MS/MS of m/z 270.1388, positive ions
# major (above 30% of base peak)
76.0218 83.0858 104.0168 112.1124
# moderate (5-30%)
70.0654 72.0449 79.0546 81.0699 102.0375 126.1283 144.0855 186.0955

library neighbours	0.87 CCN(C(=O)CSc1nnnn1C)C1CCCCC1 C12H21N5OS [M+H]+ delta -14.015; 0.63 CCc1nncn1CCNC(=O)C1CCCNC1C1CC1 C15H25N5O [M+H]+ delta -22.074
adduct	[M+H]+
formula	C11H19N5OS
rdbe	5
groups	amide, thioether
smiles	CN(C(=O)CSc1nnnn1C)C1CCCCC1
instrument	Bruker timsTOF Pro 2
collision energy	40 eV
ccs	161.1
